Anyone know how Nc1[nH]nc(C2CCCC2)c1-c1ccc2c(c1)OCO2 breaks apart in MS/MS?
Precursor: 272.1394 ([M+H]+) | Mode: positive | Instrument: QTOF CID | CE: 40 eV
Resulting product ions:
```
104.0497 10
119.0607 42
129.0452 14
132.0450 36
146.0720 44
147.0558 70
150.0555 8
156.0556 9
157.0399 17
160.0403 11
162.0557 15
174.0669 73
177.0663 14
187.0509 18
204.0777 100
272.1397 22
```
Ion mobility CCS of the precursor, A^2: 167.0
